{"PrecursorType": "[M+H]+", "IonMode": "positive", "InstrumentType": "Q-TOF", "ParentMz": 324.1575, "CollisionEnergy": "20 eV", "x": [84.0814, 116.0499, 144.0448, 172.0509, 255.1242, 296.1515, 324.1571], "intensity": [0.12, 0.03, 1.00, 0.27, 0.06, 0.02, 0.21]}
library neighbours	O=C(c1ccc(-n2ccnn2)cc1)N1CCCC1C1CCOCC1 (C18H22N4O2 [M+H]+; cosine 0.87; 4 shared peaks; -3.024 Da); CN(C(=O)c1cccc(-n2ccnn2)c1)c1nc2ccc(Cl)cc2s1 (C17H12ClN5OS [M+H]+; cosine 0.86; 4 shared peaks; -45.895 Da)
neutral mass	323.1495
candidate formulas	C13H26NO6P (+1.4 ppm), C16H17N7O (+2.4 ppm), C15H22ClN5O (-3.3 ppm), C18H23F2NS (-5.3 ppm); 36 CHNOPSFCl formulas within 10 ppm
formula	C16H17N7O
smiles	O=C(c1ccc(-n2ccnn2)cc1)N1CCCCC1c1nnc[nH]1
